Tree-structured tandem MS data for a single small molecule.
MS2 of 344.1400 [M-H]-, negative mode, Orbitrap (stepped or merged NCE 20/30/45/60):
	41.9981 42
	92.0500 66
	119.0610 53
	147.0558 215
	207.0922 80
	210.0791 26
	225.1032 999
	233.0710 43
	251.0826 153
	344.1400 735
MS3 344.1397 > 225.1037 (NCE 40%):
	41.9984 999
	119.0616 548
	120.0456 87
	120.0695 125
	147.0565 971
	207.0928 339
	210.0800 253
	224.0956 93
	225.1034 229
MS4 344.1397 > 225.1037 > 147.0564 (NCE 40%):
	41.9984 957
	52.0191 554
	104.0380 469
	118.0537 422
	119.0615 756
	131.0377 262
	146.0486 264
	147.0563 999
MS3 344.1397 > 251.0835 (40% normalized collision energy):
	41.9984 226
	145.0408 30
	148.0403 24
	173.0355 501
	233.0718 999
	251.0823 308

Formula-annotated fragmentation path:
C21H18N3O2- -(C7H5NO)-> C14H13N2O- -(C6H6)-> C8H7N2O-
C21H18N3O2- -(C6H7N)-> C15H11N2O2-
- Give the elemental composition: C21H19N3O2
- Canonical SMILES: Cc1cc(NC(=O)Nc2ccccc2)ccc1NC(=O)c1ccccc1
